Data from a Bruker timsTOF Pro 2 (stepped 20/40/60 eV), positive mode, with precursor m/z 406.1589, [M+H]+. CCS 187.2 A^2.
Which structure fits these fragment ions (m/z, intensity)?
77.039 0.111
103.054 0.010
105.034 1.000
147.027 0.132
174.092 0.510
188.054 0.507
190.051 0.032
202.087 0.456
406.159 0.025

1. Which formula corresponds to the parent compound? C23H23N3O2S
2. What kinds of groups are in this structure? amide, benzene ring, pyrrolidine, thiazole
3. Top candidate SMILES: Cc1nc(-c2ccc(CNC(=O)C3CCCN3C(=O)c3ccccc3)cc2)cs1
